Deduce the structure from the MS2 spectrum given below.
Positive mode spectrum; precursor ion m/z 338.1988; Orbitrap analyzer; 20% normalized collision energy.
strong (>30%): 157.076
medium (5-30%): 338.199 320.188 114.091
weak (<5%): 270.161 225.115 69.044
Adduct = [M+H]+
Neutral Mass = 337.1903
Precursor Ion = C19H24N5O+
Fragments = 320.188 C19H22N5+; 157.076 C10H9N2+; 114.091 C6H12NO+
Neutral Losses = H2O (water) to 320.188
Formula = C19H23N5O
Rdbe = 11
Groups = alcohol, secondary amine, benzene ring, pyrazole
Smiles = N(Cc1ccnn1-c1ccccc1)C1CC(Cn2cccn2)CC1O
